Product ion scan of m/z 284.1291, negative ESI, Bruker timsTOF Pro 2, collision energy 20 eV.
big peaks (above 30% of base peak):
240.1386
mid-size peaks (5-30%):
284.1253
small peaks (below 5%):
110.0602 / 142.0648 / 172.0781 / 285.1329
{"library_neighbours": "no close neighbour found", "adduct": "[M-H]-", "neutral_mass": "285.1365", "formula": "C17H19NO3", "fragments": "240.1386 C16H18NO-", "rdbe": "9", "smiles": "CC(c1ccc(C(=O)O)o1)N1CCC(c2ccccc2)C1"}
